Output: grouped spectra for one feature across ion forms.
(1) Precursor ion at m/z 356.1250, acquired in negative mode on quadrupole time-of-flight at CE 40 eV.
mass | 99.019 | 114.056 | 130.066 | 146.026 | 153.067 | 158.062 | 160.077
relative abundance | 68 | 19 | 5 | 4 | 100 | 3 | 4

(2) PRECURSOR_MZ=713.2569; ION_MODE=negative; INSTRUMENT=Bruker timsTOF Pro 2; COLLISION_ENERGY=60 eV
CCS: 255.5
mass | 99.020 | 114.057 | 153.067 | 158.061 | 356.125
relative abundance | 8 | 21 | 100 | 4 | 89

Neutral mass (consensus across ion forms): 357.1323 from 356.1250 as [M-H]-; 357.1321 from 713.2569 as [2M-H]-
Composition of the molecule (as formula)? C18H19N3O5. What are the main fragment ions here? from the [2M-H]- precursor, 356.125 C18H18N3O5-; 114.057 C5H8NO2-. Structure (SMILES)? O=C(O)C1CCN(C(=O)Cn2c(=O)ccn(Cc3ccccc3)c2=O)C1.
